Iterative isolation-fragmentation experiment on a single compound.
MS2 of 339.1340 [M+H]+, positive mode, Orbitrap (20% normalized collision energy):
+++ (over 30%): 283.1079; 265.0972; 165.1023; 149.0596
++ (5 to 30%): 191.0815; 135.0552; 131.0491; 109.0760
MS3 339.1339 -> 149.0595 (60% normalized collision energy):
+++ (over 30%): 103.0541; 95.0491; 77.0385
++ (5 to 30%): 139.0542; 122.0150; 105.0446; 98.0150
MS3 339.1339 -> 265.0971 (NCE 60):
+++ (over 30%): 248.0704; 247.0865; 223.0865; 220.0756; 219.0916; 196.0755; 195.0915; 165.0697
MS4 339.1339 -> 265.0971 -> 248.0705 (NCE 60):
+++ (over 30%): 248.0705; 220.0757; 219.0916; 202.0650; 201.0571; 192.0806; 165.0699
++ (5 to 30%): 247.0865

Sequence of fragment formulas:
C19H19N2O4+ -(C10H10N2O2)-> C9H9O2+
C19H19N2O4+ -(C3H6O2)-> C16H13N2O2+ -(H3N)-> C16H10NO2+
1. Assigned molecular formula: C19H18N2O4
2. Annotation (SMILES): CCC(=O)Nc1ccc(NC(=O)CC2OC(=O)c3ccccc32)cc1
